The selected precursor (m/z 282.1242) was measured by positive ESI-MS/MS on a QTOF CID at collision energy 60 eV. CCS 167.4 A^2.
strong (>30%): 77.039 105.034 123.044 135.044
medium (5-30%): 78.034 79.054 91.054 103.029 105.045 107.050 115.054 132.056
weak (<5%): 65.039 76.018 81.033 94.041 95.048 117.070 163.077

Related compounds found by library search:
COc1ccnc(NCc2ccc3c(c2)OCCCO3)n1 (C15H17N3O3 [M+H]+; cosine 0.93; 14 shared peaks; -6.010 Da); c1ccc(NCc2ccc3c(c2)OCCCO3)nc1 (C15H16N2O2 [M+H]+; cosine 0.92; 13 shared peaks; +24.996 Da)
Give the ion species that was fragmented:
[M+H]+
Computed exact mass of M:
281.1164
Which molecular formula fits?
C16H15N3O2
Fragmentation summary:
135.044 C8H7O2+; 123.044 C7H7O2+; 77.039 C6H5+
Report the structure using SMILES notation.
N#Cc1cccnc1NCc1ccc2c(c1)OCCCO2
